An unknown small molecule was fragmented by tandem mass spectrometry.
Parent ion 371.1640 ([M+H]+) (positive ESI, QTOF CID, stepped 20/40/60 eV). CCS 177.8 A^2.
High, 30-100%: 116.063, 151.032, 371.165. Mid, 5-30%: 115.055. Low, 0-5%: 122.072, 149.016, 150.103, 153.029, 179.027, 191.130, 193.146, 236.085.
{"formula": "C20H23ClN4O", "smiles": "Cc1ccc(N2CCCN(C(=O)C3(c4cccc(Cl)c4)CC3)CC2)nn1", "name": "1-[1-(3-chlorophenyl)cyclopropanecarbonyl]-4-(6-methylpyridazin-3-yl)-1,4-diazepane"}
